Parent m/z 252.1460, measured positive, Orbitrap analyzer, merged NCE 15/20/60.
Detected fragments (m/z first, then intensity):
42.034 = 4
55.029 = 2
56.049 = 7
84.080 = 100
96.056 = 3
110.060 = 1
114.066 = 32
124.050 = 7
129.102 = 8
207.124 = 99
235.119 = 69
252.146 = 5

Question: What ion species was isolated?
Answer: [M+H]+
Question: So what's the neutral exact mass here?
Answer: 251.1382
Question: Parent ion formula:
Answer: C11H18N5O2+
Question: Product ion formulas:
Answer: 235.119 C11H15N4O2+; 207.124 C10H15N4O+; 84.080 C5H10N+
Question: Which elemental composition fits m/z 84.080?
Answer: C5H10N+
Question: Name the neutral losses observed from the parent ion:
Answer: H3N (ammonia) to 235.119, CH3NO (formamide (or NH3 + CO)) to 207.124
Question: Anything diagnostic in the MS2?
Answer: 84.080 = tetrahydropyridinium (piperidine type)
Question: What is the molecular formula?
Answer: C11H17N5O2
Question: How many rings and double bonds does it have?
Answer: 6
Question: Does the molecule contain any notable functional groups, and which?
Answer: amide, piperidine
Question: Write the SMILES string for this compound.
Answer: [nH]1nc(CC(=O)N2CCCCC2C(N)=O)nc1C
